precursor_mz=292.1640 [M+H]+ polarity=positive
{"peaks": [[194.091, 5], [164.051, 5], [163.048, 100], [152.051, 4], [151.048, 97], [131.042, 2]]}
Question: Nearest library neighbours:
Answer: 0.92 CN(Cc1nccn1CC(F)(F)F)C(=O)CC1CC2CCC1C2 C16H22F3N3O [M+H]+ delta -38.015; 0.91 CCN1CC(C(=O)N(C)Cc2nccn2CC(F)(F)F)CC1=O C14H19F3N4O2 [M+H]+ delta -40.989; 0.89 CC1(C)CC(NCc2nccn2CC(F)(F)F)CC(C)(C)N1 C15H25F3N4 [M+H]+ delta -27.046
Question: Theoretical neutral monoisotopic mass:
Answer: 291.1558
Question: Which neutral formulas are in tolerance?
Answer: C9H22N7O2P (-1.8 ppm), C13H20F3N3O (+3.0 ppm), C16H19F2N3 (+6.9 ppm), C12H22FN3O4 (-9.3 ppm); 15 CHNOPSFCl formulas within 10 ppm
Question: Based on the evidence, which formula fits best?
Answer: C13H20F3N3O
Question: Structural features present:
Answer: amide, imidazole, trifluoromethyl
Question: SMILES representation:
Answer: CN(Cc1nccn1CC(F)(F)F)C(=O)CC(C)(C)C
Question: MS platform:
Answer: Bruker timsTOF Pro 2
Question: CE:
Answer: 40 eV
Question: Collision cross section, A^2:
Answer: 162.6
